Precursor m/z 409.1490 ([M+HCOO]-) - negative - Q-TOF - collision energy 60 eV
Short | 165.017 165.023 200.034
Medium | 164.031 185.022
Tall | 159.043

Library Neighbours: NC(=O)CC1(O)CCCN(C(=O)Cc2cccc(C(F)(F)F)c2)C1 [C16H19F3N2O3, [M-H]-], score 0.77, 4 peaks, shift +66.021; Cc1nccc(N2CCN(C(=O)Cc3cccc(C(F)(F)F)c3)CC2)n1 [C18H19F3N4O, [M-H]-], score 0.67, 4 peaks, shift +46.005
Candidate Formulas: C18H19F3N4O (-0.8 ppm), C10H26F2N6O2S2 (-5.2 ppm), C11H24F3N4O4P (+5.7 ppm); 82 CHNOPSFCl formulas within 10 ppm
Formula: C18H19F3N4O
Smiles: O=C(Cc1ccc(C(F)(F)F)cc1)NC1CCN(c2ncccn2)CC1
